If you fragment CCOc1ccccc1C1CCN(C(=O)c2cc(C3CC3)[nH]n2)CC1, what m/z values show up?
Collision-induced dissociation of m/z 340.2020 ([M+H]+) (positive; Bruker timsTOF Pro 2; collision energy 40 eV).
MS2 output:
Peak m/z:
77.0400 84.0820 135.0565 206.1549
Abundance:
89 39 1000 138
CCS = 189.2
